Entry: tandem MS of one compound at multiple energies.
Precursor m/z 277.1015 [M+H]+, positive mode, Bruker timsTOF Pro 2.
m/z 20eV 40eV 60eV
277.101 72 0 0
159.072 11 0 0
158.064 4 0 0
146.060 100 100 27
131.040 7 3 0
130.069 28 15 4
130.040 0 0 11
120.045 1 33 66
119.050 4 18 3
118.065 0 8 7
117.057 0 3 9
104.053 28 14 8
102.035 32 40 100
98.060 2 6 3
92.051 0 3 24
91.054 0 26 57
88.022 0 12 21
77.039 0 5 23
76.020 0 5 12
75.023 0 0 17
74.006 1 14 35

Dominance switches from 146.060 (C9H8NO+) to 102.035 (C7H4N+) across the collision energy range.
- Identify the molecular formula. C14H16N2O2S
- Please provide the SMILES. CC(Oc1ccccc1C#N)C(=O)N1CCSCC1
